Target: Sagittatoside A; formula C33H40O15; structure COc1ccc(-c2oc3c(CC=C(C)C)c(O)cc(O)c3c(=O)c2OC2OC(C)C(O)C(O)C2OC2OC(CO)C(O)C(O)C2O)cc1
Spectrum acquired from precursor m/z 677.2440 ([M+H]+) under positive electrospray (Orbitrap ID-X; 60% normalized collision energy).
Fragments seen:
small: 187.075 55.054 75.044 61.028 111.044 73.028 81.033
medium: 57.033 83.049 135.044 69.033 243.065 97.028
large: 313.071 85.028 71.049
